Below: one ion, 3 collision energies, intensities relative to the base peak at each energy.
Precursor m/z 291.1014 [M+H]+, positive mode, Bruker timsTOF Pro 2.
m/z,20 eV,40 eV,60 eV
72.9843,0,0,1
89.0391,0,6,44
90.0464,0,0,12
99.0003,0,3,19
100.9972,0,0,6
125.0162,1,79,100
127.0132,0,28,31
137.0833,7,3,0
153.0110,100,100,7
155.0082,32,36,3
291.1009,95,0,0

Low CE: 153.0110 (C8H6ClO+) most intense. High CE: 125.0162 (C7H6Cl+) most intense.
Fragments	153.0110 C8H6ClO+, 125.0162 C7H6Cl+, 90.0464 C7H6+, 89.0391 C7H5+
Formula	C14H15ClN4O
Smiles	N1(C(=O)c2cc(C)cc(Cl)c2)CCC(c2nnc[nH]2)C1
Name	3-[1-(3-chloro-5-methylbenzoyl)pyrrolidin-3-yl]-4H-1,2,4-triazole
